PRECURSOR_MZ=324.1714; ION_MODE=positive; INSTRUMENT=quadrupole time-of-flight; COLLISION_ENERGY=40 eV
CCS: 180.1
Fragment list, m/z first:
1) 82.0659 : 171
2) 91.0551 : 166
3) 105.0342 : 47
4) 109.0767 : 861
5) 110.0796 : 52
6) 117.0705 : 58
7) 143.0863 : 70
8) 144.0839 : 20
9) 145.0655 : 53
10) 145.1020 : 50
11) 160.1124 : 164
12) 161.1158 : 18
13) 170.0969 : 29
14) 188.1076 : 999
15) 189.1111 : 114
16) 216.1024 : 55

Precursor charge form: [M+H]+
Which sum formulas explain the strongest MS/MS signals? 188.1076 C12H14NO+, 109.0767 C6H9N2+, 82.0659 C5H8N+
From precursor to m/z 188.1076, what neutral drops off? C7H8N2O
Informative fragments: 91.0551 = benzyl/tropylium
Suggest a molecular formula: C19H21N3O2
What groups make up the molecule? amide; lactam; benzene ring; pyridine
Output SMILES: Cc1cnccc1NC(=O)C(c1ccccc1)N1CCCCC1=O
